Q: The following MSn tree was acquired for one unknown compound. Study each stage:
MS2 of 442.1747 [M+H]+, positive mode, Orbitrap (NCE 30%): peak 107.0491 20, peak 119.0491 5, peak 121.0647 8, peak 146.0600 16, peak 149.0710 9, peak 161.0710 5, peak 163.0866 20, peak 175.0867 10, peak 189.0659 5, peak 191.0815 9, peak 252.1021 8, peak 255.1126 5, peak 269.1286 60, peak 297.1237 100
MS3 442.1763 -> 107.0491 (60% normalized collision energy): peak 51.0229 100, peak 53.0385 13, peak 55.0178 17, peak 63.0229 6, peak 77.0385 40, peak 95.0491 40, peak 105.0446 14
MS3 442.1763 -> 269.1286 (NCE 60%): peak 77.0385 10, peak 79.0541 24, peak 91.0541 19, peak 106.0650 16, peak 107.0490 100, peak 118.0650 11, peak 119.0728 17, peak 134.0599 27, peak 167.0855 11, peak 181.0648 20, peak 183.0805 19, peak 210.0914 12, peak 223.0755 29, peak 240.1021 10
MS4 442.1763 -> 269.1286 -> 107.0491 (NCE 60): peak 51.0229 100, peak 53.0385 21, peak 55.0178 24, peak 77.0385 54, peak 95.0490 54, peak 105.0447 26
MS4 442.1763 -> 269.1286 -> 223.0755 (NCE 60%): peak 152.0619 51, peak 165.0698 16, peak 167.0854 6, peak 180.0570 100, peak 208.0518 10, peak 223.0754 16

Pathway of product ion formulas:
C26H24N3O4+ -(C19H17N3O3)-> C7H7O+
C26H24N3O4+ -(C10H7NO2)-> C16H17N2O2+ -(C9H10N2O)-> C7H7O+
C26H24N3O4+ -(C10H7NO2)-> C16H17N2O2+ -(CH6N2)-> C15H11O2+
1. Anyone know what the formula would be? C26H23N3O4
2. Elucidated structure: COc1ccc(C=NNC(=O)COc2ccccc2)cc1COc1cccc2cccnc12
